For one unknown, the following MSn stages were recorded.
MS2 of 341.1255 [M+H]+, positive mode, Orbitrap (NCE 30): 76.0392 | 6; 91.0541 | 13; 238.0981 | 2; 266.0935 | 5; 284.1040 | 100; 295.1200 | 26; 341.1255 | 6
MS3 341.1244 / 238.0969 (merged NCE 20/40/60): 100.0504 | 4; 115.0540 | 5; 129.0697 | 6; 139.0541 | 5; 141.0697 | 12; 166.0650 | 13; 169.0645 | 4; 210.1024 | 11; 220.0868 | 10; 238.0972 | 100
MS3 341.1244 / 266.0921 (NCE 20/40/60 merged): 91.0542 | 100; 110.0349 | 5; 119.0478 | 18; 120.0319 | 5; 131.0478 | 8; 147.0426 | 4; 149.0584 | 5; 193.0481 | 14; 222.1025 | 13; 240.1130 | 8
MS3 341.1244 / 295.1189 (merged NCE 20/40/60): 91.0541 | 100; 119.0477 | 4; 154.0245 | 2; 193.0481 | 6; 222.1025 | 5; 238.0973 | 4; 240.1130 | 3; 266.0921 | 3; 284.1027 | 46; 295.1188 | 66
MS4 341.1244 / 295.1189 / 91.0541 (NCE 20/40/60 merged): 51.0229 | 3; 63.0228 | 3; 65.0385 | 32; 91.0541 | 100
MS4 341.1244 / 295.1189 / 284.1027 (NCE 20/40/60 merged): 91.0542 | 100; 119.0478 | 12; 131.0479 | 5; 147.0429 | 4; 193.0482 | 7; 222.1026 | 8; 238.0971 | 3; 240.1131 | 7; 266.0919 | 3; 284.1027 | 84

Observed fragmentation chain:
C17H17N4O4+, minus C3H5NO3 gives C14H12N3O+
C17H17N4O4+, minus C2H5NO2 gives C15H12N3O2+
C17H17N4O4+, minus CH2O2 gives C16H15N4O2+, minus C9H8N4O2 gives C7H7+
1. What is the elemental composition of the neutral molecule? C17H16N4O4
2. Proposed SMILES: O=c1cc(CCc2ccccc2)n2[nH]cnc2c1C(=O)NCC(=O)O
3. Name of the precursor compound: Enarodustat
